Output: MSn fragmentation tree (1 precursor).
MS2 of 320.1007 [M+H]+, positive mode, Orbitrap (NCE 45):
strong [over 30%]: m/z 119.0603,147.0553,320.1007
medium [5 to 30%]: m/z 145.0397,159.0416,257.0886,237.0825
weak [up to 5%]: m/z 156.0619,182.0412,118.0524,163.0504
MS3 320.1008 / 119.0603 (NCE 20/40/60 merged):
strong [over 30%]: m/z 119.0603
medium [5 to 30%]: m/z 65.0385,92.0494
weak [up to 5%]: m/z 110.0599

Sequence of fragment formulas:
C16H13F3N3O+, minus C9H6F3NO gives C7H7N2+
Formula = C16H12F3N3O
Smiles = O=C(NCc1cccc(C(F)(F)F)c1)c1c[nH]c2ncccc12
Name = N-{[3-(TRIFLUOROMETHYL)PHENYL]METHYL}-1H-PYRROLO[2,3-B]PYRIDINE-3-CARBOXAMIDE
